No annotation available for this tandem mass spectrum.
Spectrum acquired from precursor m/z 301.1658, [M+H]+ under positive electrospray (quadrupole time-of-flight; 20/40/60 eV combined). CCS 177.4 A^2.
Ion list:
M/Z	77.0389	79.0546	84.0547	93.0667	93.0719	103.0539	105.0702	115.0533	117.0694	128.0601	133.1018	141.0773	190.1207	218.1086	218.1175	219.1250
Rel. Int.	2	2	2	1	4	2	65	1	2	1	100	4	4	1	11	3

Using [M+H]+, the arithmetic 301.1658 - 1.0073 gives 300.1585 Da for M.
Accurate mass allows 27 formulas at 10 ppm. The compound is C16H20N4O2 (-0.3 ppm, 9 rings plus double bonds).
Formulas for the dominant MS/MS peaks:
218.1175 C13H16NO2+, loss of C3H5N3
141.0773 C5H9N4O+, loss of C11H12O
133.1018 C10H13+, loss of C6H8N4O2
93.0719 C7H9+, loss of C9H12N4O2
Here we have 2-methyl-2-(4-methylphenyl)-N-{[(1H-pyrazol-4-yl)carbamoyl]methyl}propanamide, C16H20N4O2, whose SMILES is Cc1ccc(C(C)(C)C(=O)NCC(=O)Nc2cn[nH]c2)cc1.
